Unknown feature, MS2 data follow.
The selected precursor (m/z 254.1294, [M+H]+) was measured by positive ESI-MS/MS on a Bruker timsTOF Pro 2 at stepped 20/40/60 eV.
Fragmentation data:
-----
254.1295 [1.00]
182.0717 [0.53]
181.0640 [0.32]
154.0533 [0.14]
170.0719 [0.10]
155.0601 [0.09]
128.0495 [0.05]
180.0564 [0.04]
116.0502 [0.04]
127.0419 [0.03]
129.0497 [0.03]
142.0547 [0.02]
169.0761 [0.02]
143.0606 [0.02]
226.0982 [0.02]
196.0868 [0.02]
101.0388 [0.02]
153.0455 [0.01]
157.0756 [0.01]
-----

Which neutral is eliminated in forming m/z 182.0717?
C4H8O
Give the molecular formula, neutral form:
C15H15N3O
What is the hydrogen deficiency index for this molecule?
10
Suggested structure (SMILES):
N#Cc1cnc2ccccc2c1N1CCC(O)CC1
